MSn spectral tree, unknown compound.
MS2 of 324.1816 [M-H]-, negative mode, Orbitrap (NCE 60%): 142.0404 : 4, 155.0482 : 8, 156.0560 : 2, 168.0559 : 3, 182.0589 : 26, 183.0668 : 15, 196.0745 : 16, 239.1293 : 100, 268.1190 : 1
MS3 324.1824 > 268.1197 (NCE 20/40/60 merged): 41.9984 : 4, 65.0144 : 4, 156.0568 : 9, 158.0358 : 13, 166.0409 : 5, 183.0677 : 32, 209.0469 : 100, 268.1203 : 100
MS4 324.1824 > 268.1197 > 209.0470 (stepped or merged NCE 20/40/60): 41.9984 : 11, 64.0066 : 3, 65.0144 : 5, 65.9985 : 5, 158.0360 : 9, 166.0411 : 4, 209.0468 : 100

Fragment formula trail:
C18H22N5O- -(C4H8)-> C14H14N5O- -(C3H9N)-> C11H5N4O-
Molecular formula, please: C18H23N5O. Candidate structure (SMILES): c12nc3ccccc3nc1n(CC(C)C)c(N)c2C(=O)NCCC.
